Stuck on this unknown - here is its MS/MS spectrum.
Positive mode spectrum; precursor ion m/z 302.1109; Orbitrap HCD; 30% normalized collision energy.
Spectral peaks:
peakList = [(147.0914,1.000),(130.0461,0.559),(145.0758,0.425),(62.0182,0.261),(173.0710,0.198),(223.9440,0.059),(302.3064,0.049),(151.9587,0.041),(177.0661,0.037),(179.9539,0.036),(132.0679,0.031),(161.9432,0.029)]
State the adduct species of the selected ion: [M+H]+. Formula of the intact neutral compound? C16H13F2N3O. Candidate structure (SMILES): Cn1cc(NC(=O)Nc2ccc(F)c(F)c2)c2ccccc21.
